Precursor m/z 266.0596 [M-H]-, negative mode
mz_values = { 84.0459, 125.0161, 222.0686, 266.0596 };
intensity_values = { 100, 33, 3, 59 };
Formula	C13H14ClNO3
Fragments	222.0686 C12H13ClNO-, 125.0161 C7H6Cl-, 84.0459 C4H6NO-
Rdbe	7
Smiles	O=C(O)C1(C(=O)NCCc2ccccc2Cl)CC1
Instrument	Bruker timsTOF Pro 2
Collision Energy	stepped 20/40/60 eV
Ccs	163.2
